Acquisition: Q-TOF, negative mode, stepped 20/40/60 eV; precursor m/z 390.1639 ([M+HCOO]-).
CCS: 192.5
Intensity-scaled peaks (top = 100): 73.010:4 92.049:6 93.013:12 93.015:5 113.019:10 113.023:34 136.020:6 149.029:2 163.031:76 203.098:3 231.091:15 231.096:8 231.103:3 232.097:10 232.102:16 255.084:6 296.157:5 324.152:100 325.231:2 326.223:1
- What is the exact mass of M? 345.1653
- Which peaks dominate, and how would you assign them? 324.152 C19H19FN3O-; 232.102 C13H13FN2O-; 93.013 C6H2F-
- Suggest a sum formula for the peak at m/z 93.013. C6H2F-
- What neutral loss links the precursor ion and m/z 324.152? CH3FO2
- Which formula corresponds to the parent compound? C19H21F2N3O
- Connectivity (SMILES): O=C(NCc1cccnc1)N(Cc1cc(F)ccc1F)C1CCCC1
